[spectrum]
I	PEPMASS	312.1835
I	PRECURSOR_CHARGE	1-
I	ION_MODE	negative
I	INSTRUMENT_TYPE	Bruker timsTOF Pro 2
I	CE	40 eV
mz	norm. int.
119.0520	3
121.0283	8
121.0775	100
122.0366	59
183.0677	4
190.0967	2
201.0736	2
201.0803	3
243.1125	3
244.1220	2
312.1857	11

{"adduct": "[M-H]-", "formula": "C17H23N5O", "groups": "amide, pyrazole", "smiles": "CCc1nnc(C)cc1C(=O)Nc1cnn(C2CCCC2)c1C", "name": "N-(1-cyclopentyl-5-methyl-1H-pyrazol-4-yl)-3-ethyl-6-methylpyridazine-4-carboxamide"}
